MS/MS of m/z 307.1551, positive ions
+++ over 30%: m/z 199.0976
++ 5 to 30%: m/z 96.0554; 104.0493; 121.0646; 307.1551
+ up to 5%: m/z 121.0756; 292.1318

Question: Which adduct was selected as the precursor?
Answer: [M+H]+
Question: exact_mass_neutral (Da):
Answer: 306.1481
Question: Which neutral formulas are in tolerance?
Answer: C18H18N4O (-0.8 ppm), C11H15FN10 (+4.3 ppm), C15H19FN4O2 (-4.5 ppm); 14 CHNOPSFCl formulas within 5 ppm
Question: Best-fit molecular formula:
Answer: C18H18N4O
Question: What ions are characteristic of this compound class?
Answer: 121.0646 = methoxybenzyl
Question: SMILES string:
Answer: COc1ccc(Cc2c(N)nc(-c3ccccc3)nc2N)cc1
Question: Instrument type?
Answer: Orbitrap ID-X
Question: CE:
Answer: 45% (normalized)
